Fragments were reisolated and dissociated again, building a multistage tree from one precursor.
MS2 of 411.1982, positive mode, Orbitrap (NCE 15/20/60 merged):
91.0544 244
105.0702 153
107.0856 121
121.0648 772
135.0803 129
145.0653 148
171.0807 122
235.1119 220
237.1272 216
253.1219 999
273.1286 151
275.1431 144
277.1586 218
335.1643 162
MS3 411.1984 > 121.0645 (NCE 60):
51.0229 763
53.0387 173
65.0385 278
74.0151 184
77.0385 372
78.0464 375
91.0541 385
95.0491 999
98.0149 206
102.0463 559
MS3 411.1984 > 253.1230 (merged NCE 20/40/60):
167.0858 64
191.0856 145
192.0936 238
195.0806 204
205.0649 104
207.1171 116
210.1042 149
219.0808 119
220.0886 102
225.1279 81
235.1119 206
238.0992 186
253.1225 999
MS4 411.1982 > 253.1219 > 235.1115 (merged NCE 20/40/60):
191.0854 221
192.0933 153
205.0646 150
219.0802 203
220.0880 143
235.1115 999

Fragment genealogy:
C22H29F2O5+ -(C14H20F2O4)-> C8H9O+
C22H29F2O5+ -(C8H11FO2)-> C14H18FO3+
C22H29F2O5+ -(C5H12F2O3)-> C17H17O2+ -(H2O)-> C17H15O+
1. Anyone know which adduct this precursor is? [M+H]+
2. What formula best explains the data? C22H28F2O5
3. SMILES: C(=O)(CO)C1(O)C(C)CC2C3CC(F)C4=CC(=O)C=CC4(C)C3(F)C(O)CC21C
